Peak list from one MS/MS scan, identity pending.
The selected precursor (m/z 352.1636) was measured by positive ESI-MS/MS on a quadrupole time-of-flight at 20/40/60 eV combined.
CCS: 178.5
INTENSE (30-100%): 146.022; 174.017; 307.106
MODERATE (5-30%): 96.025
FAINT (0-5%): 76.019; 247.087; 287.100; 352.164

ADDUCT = [M+H]+
FORMULA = C18H20F3N3O
GROUPS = amide, tertiary amine, benzene ring, pyridine, trifluoromethyl
SMILES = Cc1ccc(C(CNC(=O)c2cccnc2C(F)(F)F)N(C)C)cc1
NAME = N-[2-(dimethylamino)-2-(4-methylphenyl)ethyl]-2-(trifluoromethyl)pyridine-3-carboxamide
